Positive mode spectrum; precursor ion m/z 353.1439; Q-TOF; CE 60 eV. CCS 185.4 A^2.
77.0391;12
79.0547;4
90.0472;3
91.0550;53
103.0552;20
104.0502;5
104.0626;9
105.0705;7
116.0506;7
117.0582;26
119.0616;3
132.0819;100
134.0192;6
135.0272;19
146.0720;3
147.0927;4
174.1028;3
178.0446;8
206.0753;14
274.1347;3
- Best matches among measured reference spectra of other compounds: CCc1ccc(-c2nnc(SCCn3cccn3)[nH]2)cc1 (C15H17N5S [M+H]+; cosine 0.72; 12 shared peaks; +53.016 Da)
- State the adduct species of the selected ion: [M+H]+
- Candidate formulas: C16H27ClFO3P (-1.2 ppm), C19H20N4OS (+2.4 ppm), C10H19F2N8O2P (+8.4 ppm); 77 CHNOPSFCl formulas within 10 ppm
- Which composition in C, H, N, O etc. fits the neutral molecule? C19H20N4OS
- Deduced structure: CCc1ccc(-c2nnc(SC(Cc3ccccc3)C(N)=O)[nH]2)cc1
